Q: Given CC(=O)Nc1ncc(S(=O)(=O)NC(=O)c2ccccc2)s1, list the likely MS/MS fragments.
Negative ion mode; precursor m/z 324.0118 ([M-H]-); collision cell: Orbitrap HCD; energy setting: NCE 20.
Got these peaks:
intense [above 30% of base peak]:
120.0444 324.0094
moderate [5-30%]:
83.0242 138.9960 141.0116 157.0063 218.0376 281.9992
faint [below 5%]:
96.9856 184.0057 184.0500 203.0267
